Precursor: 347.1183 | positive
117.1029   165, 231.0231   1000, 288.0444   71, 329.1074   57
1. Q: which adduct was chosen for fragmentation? [M+H]+
2. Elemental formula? C16H18N4O3S
3. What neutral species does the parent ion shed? H2O (water) to 329.1074
4. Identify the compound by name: N-(2-{[(propylcarbamoyl)methyl]carbamoyl}thiophen-3-yl)pyridine-4-carboxamide
5. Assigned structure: CCCNC(=O)CNC(=O)c1sccc1NC(=O)c1ccncc1
6. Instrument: Bruker timsTOF Pro 2
7. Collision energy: 20 eV
8. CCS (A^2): 196.0
